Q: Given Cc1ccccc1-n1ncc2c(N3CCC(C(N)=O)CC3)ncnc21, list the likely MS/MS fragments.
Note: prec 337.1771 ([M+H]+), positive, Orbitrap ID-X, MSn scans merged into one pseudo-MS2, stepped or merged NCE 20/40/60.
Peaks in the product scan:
56.0494 Th / 2.9
57.0447 Th / 2.2
91.0541 Th / 3.1
130.0650 Th / 2.9
155.0602 Th / 6.7
182.0713 Th / 2.9
196.0743 Th / 3.1
209.0822 Th / 2.6
211.0979 Th / 9.4
222.0775 Th / 2.1
226.1087 Th / 4.0
238.1087 Th / 63.5
264.1243 Th / 16.5
292.1558 Th / 14.0
320.1503 Th / 3.9
337.1769 Th / 100.0
